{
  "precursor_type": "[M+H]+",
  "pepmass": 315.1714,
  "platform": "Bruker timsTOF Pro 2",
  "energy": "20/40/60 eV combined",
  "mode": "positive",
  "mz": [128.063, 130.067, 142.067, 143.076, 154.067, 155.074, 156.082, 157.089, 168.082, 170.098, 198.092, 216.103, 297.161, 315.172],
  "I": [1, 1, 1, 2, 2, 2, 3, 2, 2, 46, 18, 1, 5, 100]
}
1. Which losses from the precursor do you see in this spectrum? H2O (water) to 297.161
2. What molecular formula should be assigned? C18H22N2O3
3. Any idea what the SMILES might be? Cc1nc2ccccc2c(C)c1CC(=O)N1CC(O)CC(O)C1
4. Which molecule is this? 1-[(3R,5S)-3,5-dihydroxypiperidin-1-yl]-2-(2,4-dimethylquinolin-3-yl)ethan-1-one
